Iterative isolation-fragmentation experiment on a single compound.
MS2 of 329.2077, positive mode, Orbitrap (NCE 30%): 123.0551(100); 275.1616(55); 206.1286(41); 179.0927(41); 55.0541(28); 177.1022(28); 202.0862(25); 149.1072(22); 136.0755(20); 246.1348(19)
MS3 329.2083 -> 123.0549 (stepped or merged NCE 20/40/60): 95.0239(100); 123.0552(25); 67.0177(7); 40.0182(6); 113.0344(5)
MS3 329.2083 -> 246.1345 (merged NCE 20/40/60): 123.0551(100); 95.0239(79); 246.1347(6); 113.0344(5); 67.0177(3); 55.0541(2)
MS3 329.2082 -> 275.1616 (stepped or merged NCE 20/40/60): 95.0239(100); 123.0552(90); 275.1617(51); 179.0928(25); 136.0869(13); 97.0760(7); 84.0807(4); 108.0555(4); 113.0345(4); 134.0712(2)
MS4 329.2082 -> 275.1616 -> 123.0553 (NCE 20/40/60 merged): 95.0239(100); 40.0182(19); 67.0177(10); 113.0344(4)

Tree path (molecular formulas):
C17H25N6O+ -(C11H18N4)-> C6H7N2O+
C17H25N6O+ -(C4H6)-> C13H19N6O+ -(C7H12N4)-> C6H7N2O+
Adduct	[M+H]+
Formula	C17H24N6O
Smiles	CCn1nccc1C(=O)N1CCCCC1c1nncn1CC1CC1
Name	2-[4-(CYCLOPROPYLMETHYL)-4H-1,2,4-TRIAZOL-3-YL]-1-(1-ETHYL-1H-PYRAZOLE-5-CARBONYL)PIPERIDINE
